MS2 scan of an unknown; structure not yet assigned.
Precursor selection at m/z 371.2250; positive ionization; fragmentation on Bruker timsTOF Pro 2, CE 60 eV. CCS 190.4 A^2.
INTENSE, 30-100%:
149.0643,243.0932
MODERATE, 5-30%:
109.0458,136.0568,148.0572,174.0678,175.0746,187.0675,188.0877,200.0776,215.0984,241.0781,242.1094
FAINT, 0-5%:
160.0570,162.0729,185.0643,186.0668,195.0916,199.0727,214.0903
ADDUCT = [M+H]+
NEUTRAL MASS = 370.2169
PRECURSOR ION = C21H28FN4O+
FRAGMENTS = 243.0932 C14H12FN2O+; 242.1094 C14H13FN3+; 241.0781 C14H10FN2O+; 215.0984 C13H12FN2+; 187.0675 C11H8FN2+; 175.0746 C9H9N3O+; 174.0678 C9H8N3O+; 109.0458 C7H6F+
DIAGNOSTIC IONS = 109.0458 = fluorobenzyl
FORMULA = C21H27FN4O
RDBE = 10
GROUPS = amide; tertiary amine; benzene ring; piperazine; pyrazole; aryl fluoride
SMILES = C(C)N1CCN(C(=O)c2nn(-c3cc(C)ccc3F)c3c2CCC3)C(C)C1
